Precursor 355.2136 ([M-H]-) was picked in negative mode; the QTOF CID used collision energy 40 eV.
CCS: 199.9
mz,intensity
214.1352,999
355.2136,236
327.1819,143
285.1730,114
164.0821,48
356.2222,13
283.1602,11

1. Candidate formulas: C17H32ClF3N2 (+0.7 ppm), C12H32N6O4S (+0.8 ppm), C20H28N4O2 (-1.0 ppm), C19H33ClN2O2 (-6.1 ppm), C15H34ClFN4S (+9.0 ppm); 34 CHNOPSFCl formulas within 10 ppm
2. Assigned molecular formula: C20H28N4O2
3. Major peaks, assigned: 327.1819 C18H23N4O2-; 285.1730 C16H21N4O-; 214.1352 C13H16N3-; 164.0821 C8H10N3O-
4. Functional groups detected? amide; alcohol; tertiary amine; benzene ring; pyrrolidine; pyrazole
5. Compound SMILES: C(=O)(CN1CCC(C)(O)C1)Nc1cc(C(C)(C)C)nn1-c1ccccc1
